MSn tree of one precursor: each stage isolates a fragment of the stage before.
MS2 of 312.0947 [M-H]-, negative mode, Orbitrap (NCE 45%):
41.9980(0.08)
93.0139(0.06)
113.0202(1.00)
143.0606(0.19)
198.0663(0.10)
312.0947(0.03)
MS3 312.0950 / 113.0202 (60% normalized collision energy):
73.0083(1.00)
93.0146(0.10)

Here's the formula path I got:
C17H12F2N3O-, minus C11H9N3O gives C6H3F2-
Question: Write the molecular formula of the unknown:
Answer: C17H13F2N3O
Question: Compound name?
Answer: 3,4-DIFLUORO-N-{[4-(1H-IMIDAZOL-1-YL)PHENYL]METHYL}BENZAMIDE
Question: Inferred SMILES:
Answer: O=C(NCc1ccc(-n2ccnc2)cc1)c1ccc(F)c(F)c1
